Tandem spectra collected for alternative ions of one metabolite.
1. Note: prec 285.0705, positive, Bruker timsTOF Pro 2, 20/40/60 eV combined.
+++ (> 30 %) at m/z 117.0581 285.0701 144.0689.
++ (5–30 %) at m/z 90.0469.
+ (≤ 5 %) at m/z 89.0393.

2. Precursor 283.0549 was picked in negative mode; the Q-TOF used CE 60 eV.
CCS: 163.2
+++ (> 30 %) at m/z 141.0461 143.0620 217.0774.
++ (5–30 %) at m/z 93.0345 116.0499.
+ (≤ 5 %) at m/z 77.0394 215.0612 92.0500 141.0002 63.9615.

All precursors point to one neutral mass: 284.0632 from 285.0705 as [M+H]+, 284.0622 from 283.0549 as [M-H]-.
Formula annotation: C15H12N2O2S
Which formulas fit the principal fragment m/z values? from the [M-H]- precursor, 143.0620 C9H7N2-; 141.0461 C9H5N2-; 77.0394 C6H5-
Enter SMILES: O=S(=O)(Nc1ccc2ncccc2c1)c1ccccc1
